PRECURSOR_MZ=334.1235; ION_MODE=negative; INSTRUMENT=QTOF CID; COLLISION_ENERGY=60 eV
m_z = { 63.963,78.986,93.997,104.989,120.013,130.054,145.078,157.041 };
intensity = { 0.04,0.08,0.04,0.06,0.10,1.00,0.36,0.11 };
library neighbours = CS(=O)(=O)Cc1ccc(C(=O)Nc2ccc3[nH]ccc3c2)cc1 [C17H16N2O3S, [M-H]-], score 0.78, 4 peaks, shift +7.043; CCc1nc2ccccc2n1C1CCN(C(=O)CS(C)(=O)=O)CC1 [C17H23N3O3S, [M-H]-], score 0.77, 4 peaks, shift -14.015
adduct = [M-H]-
neutral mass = 335.1304
candidate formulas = C12H24ClF2NO5 (-1.0 ppm), C16H21N3O3S (+1.2 ppm), C15H26ClNO3S (-4.2 ppm); 57 CHNOPSFCl formulas within 10 ppm
formula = C16H21N3O3S
rdbe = 8
smiles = c1(NC(=O)C2CCCN(S(C)(=O)=O)C2)ccc2ccn(C)c2c1
